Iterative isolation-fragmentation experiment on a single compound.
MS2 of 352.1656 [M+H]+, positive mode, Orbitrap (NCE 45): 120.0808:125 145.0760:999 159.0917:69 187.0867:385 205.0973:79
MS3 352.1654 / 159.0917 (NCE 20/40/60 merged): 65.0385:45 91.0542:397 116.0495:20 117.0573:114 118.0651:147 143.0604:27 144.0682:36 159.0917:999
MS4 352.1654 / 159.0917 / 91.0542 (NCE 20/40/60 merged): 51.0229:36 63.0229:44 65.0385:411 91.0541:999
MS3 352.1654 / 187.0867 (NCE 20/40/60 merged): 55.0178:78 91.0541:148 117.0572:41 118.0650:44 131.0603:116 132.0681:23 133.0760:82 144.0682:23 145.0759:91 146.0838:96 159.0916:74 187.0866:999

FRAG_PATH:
C20H22N3O3+, minus C10H11NO3 gives C10H11N2+, minus C3H4N2 gives C7H7+
C20H22N3O3+, minus C9H11NO2 gives C11H11N2O+
formula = C20H21N3O3
smiles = n1(C)cnc2cc(CCC(=O)NC(Cc3ccccc3)C(=O)O)ccc21
